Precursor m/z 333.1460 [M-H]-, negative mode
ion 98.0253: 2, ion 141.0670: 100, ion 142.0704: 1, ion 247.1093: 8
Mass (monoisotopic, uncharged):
334.1529
Neutral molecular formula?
C17H22N2O5
What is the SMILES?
CN1CC(C(=O)NCc2ccc(OCCCC(=O)O)cc2)CC1=O
Instrument:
Bruker timsTOF Pro 2
Collision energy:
20 eV
Collision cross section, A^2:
178.1
